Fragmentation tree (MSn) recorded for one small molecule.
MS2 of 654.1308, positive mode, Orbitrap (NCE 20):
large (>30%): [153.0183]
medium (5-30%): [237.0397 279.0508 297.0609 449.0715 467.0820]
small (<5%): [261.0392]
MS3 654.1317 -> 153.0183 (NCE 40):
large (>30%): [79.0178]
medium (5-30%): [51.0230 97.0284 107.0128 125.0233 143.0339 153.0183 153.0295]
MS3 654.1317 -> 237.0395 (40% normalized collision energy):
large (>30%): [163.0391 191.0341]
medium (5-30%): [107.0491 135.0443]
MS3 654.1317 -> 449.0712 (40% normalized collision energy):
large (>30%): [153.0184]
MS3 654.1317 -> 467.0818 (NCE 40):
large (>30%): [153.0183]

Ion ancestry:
C27H28NO18+ -(C20H23NO14)-> C7H5O4+
C27H28NO18+ -(C16H19NO12)-> C11H9O6+
C27H28NO18+ -(C7H11NO6)-> C20H17O12+
C27H28NO18+ -(C7H9NO5)-> C20H19O13+
- In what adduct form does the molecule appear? [M+NH4]+
- Elemental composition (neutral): C27H24O18
- What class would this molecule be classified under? Tannins
- Compound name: 1,2,6-Trigalloylglucose
- Tentative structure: O=C(OCC1OC(OC(=O)c2cc(O)c(O)c(O)c2)C(OC(=O)c2cc(O)c(O)c(O)c2)C(O)C1O)c1cc(O)c(O)c(O)c1
